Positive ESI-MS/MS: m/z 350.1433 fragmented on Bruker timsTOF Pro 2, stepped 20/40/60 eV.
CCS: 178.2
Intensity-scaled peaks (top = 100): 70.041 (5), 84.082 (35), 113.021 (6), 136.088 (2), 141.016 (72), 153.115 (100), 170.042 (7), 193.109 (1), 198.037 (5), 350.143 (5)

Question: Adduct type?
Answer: [M+H]+
Question: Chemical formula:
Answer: C16H17F2N5O2
Question: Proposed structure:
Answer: O=C(NCC(=O)N1CCCCC1c1nc[nH]n1)c1ccc(F)cc1F
